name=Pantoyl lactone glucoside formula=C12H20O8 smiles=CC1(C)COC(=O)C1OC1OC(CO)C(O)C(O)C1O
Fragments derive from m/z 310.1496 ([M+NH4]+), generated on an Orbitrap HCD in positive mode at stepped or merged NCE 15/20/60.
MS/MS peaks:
**intense** 131.0702 [C6H11O3+]
**moderate** 293.1234 [C12H21O8+], 163.0603 [C6H11O5+], 145.0496 [C6H9O4+], 127.0389 [C6H7O3+], 113.0596 [C6H9O2+], 97.0282 [C5H5O2+], 95.0489 [C6H7O+], 85.0282 [C4H5O2+], 69.0332 [C4H5O+], 67.0540 [C5H7+], 57.0697 [C4H9+], 43.0178 [C2H3O+]
**faint** 81.0332 [C5H5O+], 61.0282 [C2H5O2+], 57.0333 [C3H5O+]
